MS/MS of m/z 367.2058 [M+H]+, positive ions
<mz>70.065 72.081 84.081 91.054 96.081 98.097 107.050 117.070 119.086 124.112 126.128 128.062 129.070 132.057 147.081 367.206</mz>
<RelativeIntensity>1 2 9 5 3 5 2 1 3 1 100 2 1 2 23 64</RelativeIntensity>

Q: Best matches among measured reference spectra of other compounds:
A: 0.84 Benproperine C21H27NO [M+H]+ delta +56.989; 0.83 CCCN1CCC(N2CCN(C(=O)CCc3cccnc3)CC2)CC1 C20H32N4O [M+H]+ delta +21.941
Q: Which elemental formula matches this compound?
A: C19H30N2O3S
Q: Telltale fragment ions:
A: 107.050 = hydroxybenzyl, 91.054 = benzyl/tropylium, 84.081 = tetrahydropyridinium (piperidine type)
Q: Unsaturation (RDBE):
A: 6
Q: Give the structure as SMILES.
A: CCCN1CCC(N(C)S(=O)(=O)CCc2ccc3c(c2)CCO3)CC1
Q: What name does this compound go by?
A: 2-(2,3-dihydro-1-benzofuran-5-yl)-N-methyl-N-(1-propylpiperidin-4-yl)ethane-1-sulfonamide
Q: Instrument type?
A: Bruker timsTOF Pro 2
Q: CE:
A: 20/40/60 eV combined
Q: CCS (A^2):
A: 187.6
